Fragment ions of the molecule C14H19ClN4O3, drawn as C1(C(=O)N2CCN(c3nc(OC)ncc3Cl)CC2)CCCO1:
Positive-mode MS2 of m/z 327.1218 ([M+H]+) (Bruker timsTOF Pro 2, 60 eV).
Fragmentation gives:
```
• 70.0651: 0.12 = C4H8N+
• 98.0601: 1.00 = C5H8NO+
• 102.0109: 0.18
• 103.0059: 0.17 = C3H4ClN2+
• 116.0266: 0.17
• 128.9851: 0.30 = C4H2ClN2O+
• 129.0211: 0.12
• 143.0010: 0.88 = C5H4ClN2O+
• 144.0084: 0.30
• 145.0164: 0.37 = C5H6ClN2O+
• 158.0241: 0.13
• 159.0326: 0.75
• 160.0281: 0.81 = C5H7ClN3O+
• 170.0121: 0.81 = C6H5ClN3O+
• 172.0276: 0.34 = C6H7ClN3O+
• 186.0438: 0.89 = C7H9ClN3O+
```
